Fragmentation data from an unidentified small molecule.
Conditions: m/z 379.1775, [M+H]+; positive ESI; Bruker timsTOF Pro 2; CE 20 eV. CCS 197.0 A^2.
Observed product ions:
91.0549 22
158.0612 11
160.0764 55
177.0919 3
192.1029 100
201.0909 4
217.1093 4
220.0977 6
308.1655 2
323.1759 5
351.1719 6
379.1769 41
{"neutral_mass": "378.1692", "precursor_ion": "C21H23N4O3+", "fragments": "220.0977 C12H14NO3+; 217.1093 C11H13N4O+; 192.1029 C11H14NO2+; 177.0919 C11H13O2+; 160.0764 C10H10NO+; 158.0612 C10H8NO+; 91.0549 C7H7+", "diagnostic_ions": "91.0549 = benzyl/tropylium", "formula": "C21H22N4O3", "rdbe": "13", "groups": "amide; methoxy; benzene ring", "smiles": "c1(OC)cc2c(cc1OC)CN(C(=O)c1cn(Cc3ccccc3)nn1)CC2"}
